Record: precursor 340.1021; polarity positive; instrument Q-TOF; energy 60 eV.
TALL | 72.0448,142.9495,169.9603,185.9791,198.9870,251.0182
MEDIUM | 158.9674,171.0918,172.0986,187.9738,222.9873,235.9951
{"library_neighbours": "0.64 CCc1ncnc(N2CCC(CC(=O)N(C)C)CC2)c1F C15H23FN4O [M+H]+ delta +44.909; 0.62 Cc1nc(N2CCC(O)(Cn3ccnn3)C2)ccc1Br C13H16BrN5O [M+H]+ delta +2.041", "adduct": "[M+H]+", "neutral_mass": "339.0946", "formula": "C15H22BrN3O", "precursor_ion": "C15H23BrN3O+", "fragments": "251.0182 C11H12BrN2+, 235.9951 C10H9BrN2+, 198.9870 C7H8BrN2+, 185.9791 C6H7BrN2+, 172.0986 C11H12N2+, 171.0918 C11H11N2+, 169.9603 C6H5BrN+, 72.0448 C3H6NO+", "smiles": "Cc1nc(N2CCC(CC(=O)N(C)C)CC2)ccc1Br"}
